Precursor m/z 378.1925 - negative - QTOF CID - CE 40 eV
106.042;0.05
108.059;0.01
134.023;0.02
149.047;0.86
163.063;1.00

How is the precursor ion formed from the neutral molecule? [M-H]-. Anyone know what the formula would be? C21H25N5O2. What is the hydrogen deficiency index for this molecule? 12. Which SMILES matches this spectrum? Cn1ncc2c(=O)n(CC(=O)NC3CC(C)(C)CCc4ccccc43)cnc21.
